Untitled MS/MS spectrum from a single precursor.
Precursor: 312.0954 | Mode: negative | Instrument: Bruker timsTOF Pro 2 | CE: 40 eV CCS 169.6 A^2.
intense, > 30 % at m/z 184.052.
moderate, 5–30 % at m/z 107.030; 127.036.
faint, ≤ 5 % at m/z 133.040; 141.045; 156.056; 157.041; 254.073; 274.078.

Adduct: [M-H]-
Formula: C17H13F2N3O
Smiles: Cc1cc(F)c(C(=O)Nc2ccccc2-c2ncc[nH]2)cc1F
